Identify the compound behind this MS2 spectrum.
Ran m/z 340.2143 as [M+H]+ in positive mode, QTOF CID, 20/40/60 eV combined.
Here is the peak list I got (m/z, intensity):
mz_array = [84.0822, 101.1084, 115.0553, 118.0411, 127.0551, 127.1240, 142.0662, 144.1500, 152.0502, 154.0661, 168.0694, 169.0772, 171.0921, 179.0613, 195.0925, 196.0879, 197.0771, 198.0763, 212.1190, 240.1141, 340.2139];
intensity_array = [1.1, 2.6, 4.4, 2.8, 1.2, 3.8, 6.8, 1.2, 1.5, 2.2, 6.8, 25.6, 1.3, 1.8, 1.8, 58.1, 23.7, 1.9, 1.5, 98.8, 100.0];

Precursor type [M+H]+; M(neutral) = 340.2143 - 1.0073 = 339.2070 Da.
At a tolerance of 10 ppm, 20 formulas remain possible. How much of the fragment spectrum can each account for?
C16H26FN5O2 -0.1 ppm, 8%
C19H25N5O +3.3 ppm, 88%
C11H29N7O3S +5.2 ppm, 69%
C14H25F4N5 +7.1 ppm, 42%
C19H25N5O (+3.3 ppm, RDBE 10) gives the best fit to the product ions.
Main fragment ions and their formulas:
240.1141 C14H14N3O+, loss of C5H12N2
196.0879 C12H10N3+, loss of C7H16N2O
169.0772 C11H9N2+, loss of C8H17N3O
168.0694 C11H8N2+, loss of C8H18N3O
127.1240 C7H15N2+, loss of C12H11N3O
Correct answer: CN1CCN(CCNC(=O)c2ccnc(-c3ccccc3)c2N)CC1 with formula C19H25N5O
